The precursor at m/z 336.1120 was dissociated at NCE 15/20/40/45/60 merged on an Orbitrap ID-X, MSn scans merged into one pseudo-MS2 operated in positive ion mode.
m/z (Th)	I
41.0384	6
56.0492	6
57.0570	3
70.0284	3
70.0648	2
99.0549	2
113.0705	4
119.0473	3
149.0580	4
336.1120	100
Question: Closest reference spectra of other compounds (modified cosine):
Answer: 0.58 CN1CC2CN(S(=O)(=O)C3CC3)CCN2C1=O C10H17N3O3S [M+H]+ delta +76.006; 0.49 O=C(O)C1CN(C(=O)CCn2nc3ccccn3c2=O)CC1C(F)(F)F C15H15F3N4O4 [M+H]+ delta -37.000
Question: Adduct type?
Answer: [M+H]+
Question: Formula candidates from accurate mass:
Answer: C9H24Cl2N5O2P (+0.8 ppm), C15H10FN9 (+1.2 ppm), C14H17N5O3S (-1.5 ppm); 34 CHNOPSFCl formulas within 5 ppm
Question: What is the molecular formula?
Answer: C14H17N5O3S
Question: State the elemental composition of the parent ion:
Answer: C14H18N5O3S+
Question: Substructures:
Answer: amide; sulfonamide; piperazine; imidazole
Question: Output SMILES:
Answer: O=C(c1ccc2nccn2n1)N1CCN(S(=O)(=O)C2CC2)CC1
